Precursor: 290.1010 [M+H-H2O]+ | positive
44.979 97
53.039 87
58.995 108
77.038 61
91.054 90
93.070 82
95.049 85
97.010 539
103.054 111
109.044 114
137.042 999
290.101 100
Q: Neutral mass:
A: 307.1042
Q: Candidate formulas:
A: C16H18FNO2S (+0.2 ppm), C14H12F3N5 (-0.6 ppm), C8H20ClF2N5OS (-0.7 ppm), C13H16F3NO4 (+3.7 ppm); 19 CHNOPSFCl formulas within 5 ppm
Q: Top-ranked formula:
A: C16H18FNO2S
Q: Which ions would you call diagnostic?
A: 109.044 = fluorobenzyl; 91.054 = benzyl/tropylium; 77.038 = phenyl
Q: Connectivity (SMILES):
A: CC(O)(CNC(=O)Cc1ccc(F)cc1)Cc1ccsc1
Q: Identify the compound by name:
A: 2-(4-fluorophenyl)-N-{2-hydroxy-2-[(thiophen-3-yl)methyl]propyl}acetamide
Q: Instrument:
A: Orbitrap ID-X, MSn scans merged into one pseudo-MS2
Q: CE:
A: stepped or merged NCE 20/30/40/60
